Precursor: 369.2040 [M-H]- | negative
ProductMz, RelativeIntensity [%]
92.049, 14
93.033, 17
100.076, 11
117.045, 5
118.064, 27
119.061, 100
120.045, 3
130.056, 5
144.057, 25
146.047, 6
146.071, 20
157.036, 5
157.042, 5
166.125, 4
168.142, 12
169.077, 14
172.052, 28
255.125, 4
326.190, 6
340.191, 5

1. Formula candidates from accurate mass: C11H30N8O4S (+0.6 ppm), C19H26N6O2 (-1.2 ppm), C21H32F2OS (-7.9 ppm); 48 CHNOPSFCl formulas within 10 ppm
2. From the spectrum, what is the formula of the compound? C19H26N6O2
3. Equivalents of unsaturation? 10
4. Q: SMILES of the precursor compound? CC(C)(C)C(=O)N1CCC(C(=O)Nc2ccc(Cc3nnn[nH]3)cc2)CC1
5. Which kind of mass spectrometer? Bruker timsTOF Pro 2
6. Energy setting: 60 eV
7. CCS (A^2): 193.5
